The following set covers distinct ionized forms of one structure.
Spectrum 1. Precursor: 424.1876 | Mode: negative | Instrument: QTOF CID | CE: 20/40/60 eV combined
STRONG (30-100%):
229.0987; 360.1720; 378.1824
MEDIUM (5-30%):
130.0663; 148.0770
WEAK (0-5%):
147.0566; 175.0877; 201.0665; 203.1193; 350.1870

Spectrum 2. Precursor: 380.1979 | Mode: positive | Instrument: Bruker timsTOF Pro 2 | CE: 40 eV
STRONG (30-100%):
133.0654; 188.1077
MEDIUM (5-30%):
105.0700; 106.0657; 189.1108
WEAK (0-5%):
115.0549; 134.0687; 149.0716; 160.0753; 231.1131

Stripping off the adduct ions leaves 379.1894 from 424.1876 as [M+HCOO]-, 379.1906 from 380.1979 as [M+H]+.
- Molecular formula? C22H25N3O3
- MS2 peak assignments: from the [M+HCOO]- precursor, 378.1824 C22H24N3O3-; 360.1720 C22H22N3O2-; 229.0987 C13H13N2O2-; 148.0770 C9H10NO-; 130.0663 C9H8N-
- Best-matching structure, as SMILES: O=C(NCc1cccc(NC(=O)C2CCC2)c1)NC1c2ccccc2CC1O
